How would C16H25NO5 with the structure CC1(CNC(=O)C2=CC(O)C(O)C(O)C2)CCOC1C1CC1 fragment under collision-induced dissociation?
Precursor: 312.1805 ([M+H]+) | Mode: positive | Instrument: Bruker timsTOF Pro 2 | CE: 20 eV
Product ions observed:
> 30 %: [157.050; 186.077; 312.181]
5–30 %: [83.050; 111.045; 121.102; 139.040; 294.170]
CCS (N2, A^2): 176.0
